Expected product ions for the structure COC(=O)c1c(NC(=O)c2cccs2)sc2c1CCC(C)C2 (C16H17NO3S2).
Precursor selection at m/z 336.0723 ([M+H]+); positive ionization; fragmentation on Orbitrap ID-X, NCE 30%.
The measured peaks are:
336.0719 = 9 "C16H18NO3S2+", 304.0459 = 100 "C15H14NO2S2+"
276.0511 = 3 "C14H14NOS2+", 220.0424 = 9 "C11H10NO2S+"
110.9894 = 90 "C5H3OS+", 91.0537 = 14
